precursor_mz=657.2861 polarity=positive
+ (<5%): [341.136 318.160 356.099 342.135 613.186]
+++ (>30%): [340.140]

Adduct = [2M+Na]+
Formula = C15H19N5O3
Instrument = Bruker timsTOF Pro 2
Collision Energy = 20 eV
Ccs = 250.5
